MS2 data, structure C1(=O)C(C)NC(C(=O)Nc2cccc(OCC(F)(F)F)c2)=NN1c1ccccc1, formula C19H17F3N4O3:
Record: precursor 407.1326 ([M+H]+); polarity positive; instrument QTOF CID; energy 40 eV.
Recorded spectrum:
Dominant [over 30%]:
92.050 [C6H6N+]; 160.087 [C9H10N3+]; 218.043 [C9H7F3NO2+]
Intermediate [5 to 30%]:
69.045 [C3H5N2+]; 77.039 [C6H5+]; 119.062; 120.081 [C8H10N+]; 145.040 [C8H5N2O+]; 146.061 [C9H8NO+]; 190.048 [C8H7F3NO+]; 216.075 [C9H9F3N3+]
Minor [up to 5%]:
94.064 [C6H8N+]; 118.053 [C7H6N2+]; 118.066 [C8H8N+]; 120.045 [C7H6NO+]; 133.076 [C8H9N2+]; 175.036 [C8H6F3O+]; 188.082 [C10H10N3O+]; 218.080; 288.095 [C12H13F3N3O2+]
